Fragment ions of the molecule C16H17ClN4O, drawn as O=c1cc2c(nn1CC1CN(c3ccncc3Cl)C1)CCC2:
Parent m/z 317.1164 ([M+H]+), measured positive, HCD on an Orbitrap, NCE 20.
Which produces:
129.0209 2
141.0207 10
152.0600 7
160.0751 4
177.1018 5
189.1018 4
317.1155 100
